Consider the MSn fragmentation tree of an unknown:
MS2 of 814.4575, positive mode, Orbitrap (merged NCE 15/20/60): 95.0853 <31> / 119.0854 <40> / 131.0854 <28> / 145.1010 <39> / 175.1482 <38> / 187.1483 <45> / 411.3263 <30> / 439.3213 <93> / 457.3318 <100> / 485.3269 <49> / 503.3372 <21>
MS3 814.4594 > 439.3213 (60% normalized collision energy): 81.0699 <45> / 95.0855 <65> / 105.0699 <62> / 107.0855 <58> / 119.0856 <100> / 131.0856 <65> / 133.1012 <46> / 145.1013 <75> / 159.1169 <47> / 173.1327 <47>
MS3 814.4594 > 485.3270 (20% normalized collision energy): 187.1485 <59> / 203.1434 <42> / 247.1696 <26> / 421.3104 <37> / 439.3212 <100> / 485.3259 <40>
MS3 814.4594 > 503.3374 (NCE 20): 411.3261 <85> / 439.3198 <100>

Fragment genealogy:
C41H68NO15+ -(C12H25NO12)-> C29H43O3+
C41H68NO15+ -(C11H23NO10)-> C30H45O5+
C41H68NO15+ -(C11H21NO9)-> C30H47O6+
Q: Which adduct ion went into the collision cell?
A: [M+NH4]+
Q: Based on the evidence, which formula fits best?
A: C41H64O15
Q: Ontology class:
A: Prenol lipids / Terpene glycosides
Q: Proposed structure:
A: OC1C(OC2CCC3(C)C(CCC4(C)C3CC=C3C5CC(C)(C)CCC5(C(=O)OC5OC(CO)C(O)C(O)C5O)C(O)CC34C)C2(C)C(=O)O)OCC(O)C1O
Q: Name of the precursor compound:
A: Dianchinenoside B
